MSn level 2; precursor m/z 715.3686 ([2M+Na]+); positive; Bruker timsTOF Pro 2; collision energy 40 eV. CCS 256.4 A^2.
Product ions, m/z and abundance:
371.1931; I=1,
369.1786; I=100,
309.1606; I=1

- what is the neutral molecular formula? C19H26N2O4
- Formula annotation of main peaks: 369.1786 C19H26N2NaO4+
